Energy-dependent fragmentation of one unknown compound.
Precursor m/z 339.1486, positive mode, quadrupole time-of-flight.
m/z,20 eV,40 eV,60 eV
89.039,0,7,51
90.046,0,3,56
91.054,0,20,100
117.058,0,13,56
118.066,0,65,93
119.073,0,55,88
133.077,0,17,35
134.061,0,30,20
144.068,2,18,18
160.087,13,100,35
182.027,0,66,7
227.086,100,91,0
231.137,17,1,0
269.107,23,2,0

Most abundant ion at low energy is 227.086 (C10H15N2O2S+); at high energy it is 91.054 (C7H7+).
adduct: [M+H]+
fragments: 269.107 C11H17N4O2S+, 227.086 C10H15N2O2S+, 182.027 C8H8NO2S+, 160.087 C9H10N3+, 119.073 C8H9N+, 118.066 C8H8N+, 117.058 C8H7N+, 91.054 C7H7+
formula: C15H22N4O3S
smiles: CN(C)S(=O)(=O)c1cc(NCc2noc(CCC)n2)ccc1C
